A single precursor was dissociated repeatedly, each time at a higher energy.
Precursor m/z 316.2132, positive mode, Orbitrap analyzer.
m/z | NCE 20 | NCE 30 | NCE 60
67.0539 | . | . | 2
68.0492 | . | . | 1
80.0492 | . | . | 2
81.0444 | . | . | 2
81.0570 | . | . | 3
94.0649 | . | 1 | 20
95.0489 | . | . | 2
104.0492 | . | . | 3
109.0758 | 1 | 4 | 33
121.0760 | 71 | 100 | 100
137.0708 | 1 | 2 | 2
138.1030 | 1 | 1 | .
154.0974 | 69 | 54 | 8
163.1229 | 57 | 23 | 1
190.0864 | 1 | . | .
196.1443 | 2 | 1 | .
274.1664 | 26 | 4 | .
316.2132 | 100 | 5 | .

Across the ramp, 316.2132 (C17H26N5O+) is the base peak at the low end and 121.0760 (C7H9N2+) at the high end.
adduct: [M+H]+
formula: C17H25N5O
smiles: Cc1n[nH]c(C)c1CC(=O)NC1CCCc2cnn(C(C)C)c21
